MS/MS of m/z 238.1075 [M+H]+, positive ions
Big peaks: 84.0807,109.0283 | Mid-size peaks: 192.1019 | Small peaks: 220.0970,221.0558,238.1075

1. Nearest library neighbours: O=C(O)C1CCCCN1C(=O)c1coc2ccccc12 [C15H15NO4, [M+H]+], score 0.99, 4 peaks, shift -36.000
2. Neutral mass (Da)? 237.1001
3. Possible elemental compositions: C12H15NO4 (+0.5 ppm), C10H17F2NOS (+1.4 ppm), C7H16ClN5O2 (+4.1 ppm), C6H16N5O3P (+4.8 ppm); 5 CHNOPSFCl formulas within 5 ppm
4. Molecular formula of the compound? C12H15NO4
5. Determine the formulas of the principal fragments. 192.1019 C11H14NO2+, 109.0283 C6H5O2+, 84.0807 C5H10N+
6. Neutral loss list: CH2O2 (formic acid (or H2O + CO)) to 192.1019
7. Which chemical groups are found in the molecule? carboxylic acid, amide, furan
8. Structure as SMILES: O=C(NC1(C(=O)O)CCCC1)c1ccoc1C
9. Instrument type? Orbitrap ID-X
10. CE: NCE 20%
